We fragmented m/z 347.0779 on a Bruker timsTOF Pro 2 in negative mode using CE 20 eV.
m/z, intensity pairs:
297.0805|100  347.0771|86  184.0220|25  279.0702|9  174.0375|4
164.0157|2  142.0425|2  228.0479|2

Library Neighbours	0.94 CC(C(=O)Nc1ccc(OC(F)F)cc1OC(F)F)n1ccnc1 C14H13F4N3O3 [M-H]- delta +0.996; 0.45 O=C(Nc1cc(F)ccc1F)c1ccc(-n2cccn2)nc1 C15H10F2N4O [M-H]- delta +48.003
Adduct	[M-H]-
Candidate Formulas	C18H20O3S2 (-0.6 ppm), C14H17FO9 (-1.4 ppm), C16H20ClF2O2P (-1.6 ppm), C13H12F4N4O3 (+1.8 ppm); 111 CHNOPSFCl formulas within 10 ppm
Formula	C13H12F4N4O3
Fragments	297.0805 C12H11F2N4O3-, 279.0702 C12H9F2N4O2-, 184.0220 C8H4F2NO2-, 174.0375 C7H6F2NO2-
Rdbe	8
Smiles	CC(C(=O)Nc1ccc(OC(F)F)cc1OC(F)F)n1cncn1
